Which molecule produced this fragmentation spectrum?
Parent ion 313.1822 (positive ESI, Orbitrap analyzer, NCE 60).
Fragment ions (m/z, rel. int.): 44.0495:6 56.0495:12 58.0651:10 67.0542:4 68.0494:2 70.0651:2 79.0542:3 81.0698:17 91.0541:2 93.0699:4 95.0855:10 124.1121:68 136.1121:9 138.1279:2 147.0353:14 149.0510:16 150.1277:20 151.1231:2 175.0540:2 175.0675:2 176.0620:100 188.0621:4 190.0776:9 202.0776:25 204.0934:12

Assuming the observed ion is [M+H]+, M is 313.1822 - 1.0073 = 312.1749 Da.
13 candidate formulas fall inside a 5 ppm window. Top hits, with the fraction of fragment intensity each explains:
C11H29N4O2PS +0.1 ppm, 45%
C18H21FN4 -0.3 ppm, 99%
C8H19F3N10 +1.0 ppm, 88%
C15H22F2N4O -4.0 ppm, 53%
Flag: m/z 138.1279 has no C8H19F3N10-derived formula; C18H21FN4 gives C9H16N+.
C18H21FN4 is favoured by the fragmentation data (-0.3 ppm; RDBE 10).
Annotated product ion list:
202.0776 C11H9FN3+, loss of C7H13N
176.0620 C9H7FN3+, loss of C9H15N
150.1277 C10H16N+, loss of C8H6FN3
124.1121 C8H14N+, loss of C10H8FN3
81.0698 C6H9+, loss of C12H13FN4
Match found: C18H21FN4 / C1C2CCCC2CN1C1CN(c2ncnc3ccc(F)cc23)C1
